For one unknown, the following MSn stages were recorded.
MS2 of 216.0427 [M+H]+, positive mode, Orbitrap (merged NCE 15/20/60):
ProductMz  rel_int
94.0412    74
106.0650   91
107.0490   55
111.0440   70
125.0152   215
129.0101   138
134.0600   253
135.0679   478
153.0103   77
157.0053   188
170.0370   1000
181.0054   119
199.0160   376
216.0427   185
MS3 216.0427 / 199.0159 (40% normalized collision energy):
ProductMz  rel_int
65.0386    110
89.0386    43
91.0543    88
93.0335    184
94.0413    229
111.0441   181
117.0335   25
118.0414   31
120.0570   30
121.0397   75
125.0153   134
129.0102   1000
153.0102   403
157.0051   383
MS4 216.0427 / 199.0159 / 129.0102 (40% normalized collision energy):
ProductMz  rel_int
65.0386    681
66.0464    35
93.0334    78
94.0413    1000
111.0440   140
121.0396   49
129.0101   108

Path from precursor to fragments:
C9H11ClNO3+, minus H3N gives C9H8ClO3+, minus C3H2O2 gives C6H6ClO+
What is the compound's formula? C9H10ClNO3. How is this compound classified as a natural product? Amino acids and Peptides; Small peptides. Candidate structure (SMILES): NC(Cc1ccc(O)c(Cl)c1)C(=O)O. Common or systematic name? 3-Chloro-L-tyrosine. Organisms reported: Homo sapiens.
